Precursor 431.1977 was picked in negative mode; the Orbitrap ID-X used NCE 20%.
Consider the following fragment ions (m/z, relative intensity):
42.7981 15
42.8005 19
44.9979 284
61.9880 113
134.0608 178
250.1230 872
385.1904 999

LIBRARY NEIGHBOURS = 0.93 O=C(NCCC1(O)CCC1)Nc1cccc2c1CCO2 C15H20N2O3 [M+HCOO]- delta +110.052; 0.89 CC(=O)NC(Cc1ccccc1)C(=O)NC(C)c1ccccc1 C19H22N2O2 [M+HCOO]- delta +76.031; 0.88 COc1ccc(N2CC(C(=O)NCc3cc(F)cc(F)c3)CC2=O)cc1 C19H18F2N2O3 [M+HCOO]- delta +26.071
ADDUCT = [M+HCOO]-
NEUTRAL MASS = 386.1994
CANDIDATE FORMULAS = C25H26N2O2 (+0.2 ppm), C16H35ClN2O4S (-2.9 ppm), C18H23FN8O (+4.2 ppm), C19H37Cl2FS (+4.6 ppm); 39 CHNOPSFCl formulas within 5 ppm
FORMULA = C25H26N2O2
SMILES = c1cc(C)ccc1C(=O)NC(Cc1ccccc1)C(=O)NCc1ccc(C)cc1
